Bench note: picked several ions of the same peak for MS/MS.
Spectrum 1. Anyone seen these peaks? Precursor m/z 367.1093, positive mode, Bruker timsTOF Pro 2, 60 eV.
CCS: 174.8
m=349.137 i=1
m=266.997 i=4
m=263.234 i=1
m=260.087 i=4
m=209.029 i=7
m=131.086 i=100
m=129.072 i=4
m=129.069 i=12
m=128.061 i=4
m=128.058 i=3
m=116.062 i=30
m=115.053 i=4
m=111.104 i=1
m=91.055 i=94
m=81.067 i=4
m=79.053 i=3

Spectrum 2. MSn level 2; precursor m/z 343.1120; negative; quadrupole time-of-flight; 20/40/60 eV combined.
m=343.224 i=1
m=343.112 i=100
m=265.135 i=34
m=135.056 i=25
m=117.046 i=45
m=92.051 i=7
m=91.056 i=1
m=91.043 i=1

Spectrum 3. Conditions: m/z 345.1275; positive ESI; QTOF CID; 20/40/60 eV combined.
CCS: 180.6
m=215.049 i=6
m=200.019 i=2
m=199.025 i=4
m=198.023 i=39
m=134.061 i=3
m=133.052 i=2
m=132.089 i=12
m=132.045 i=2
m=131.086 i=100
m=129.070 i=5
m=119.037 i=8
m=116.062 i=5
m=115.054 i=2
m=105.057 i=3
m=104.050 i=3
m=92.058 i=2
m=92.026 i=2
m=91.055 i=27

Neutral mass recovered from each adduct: 344.1201 from 367.1093 as [M+Na]+, 344.1193 from 343.1120 as [M-H]-, 344.1202 from 345.1275 as [M+H]+.
- Chemical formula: C18H20N2O3S
- Fragmentation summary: from the [M-H]- precursor, 265.135 C17H17N2O-, 135.056 C7H7N2O-, 117.046 C7H5N2-, 92.051 C6H6N-
- What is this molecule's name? 2-methanesulfonamido-N-(1,2,3,4-tetrahydronaphthalen-1-yl)benzamide
- Compound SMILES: CS(=O)(=O)Nc1ccccc1C(=O)NC1CCCc2ccccc21
